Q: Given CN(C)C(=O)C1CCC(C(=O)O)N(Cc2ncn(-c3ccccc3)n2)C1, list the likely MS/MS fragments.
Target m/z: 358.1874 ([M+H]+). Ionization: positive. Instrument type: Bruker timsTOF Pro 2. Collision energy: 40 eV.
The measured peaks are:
(103.055 210)  (131.061 87)  (158.072 999)  (213.114 367)  (239.129 111)  (267.124 503)  (285.135 84)  (312.182 456)
